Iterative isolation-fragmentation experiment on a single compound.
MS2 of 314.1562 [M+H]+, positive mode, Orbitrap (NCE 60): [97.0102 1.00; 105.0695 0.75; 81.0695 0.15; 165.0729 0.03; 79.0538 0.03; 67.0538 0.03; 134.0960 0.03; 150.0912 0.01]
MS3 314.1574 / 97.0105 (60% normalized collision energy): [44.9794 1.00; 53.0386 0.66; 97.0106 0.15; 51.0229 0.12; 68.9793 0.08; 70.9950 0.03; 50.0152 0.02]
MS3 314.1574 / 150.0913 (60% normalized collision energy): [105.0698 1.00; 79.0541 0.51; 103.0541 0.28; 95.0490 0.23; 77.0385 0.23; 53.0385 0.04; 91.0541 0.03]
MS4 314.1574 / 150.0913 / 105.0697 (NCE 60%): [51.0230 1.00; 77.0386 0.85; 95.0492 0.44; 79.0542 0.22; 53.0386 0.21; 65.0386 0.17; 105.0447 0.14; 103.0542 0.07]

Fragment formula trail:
C19H24NOS+, minus C14H19NO gives C5H5S+
C19H24NOS+, minus C10H12S gives C9H12NO+, minus CH3NO gives C8H9+
Suggest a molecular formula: C19H23NOS. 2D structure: Cc1cccc(CC(=O)NCC2(c3ccsc3)CCCC2)c1.
